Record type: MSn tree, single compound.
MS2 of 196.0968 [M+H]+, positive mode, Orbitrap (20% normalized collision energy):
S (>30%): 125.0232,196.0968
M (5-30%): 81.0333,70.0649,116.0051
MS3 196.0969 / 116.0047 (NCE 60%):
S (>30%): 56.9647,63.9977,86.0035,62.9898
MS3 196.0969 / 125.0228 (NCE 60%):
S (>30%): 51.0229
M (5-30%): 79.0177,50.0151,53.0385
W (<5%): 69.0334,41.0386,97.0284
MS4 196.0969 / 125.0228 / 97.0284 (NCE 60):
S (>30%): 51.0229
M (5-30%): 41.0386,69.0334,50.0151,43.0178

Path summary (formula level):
C10H14NO3+, minus C4H9N gives C6H5O3+, minus CO gives C5H5O2+
{"formula": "C10H13NO3", "smiles": "O=C(O)c1ccc(CN2CCCC2)o1"}
